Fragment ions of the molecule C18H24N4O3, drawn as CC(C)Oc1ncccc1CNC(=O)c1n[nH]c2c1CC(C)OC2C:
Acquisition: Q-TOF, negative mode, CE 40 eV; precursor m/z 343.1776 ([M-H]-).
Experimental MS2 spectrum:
299.1527:14 257.1047:7 239.0943:5 194.0934:36 150.0677:100 107.0616:71 94.0298:8
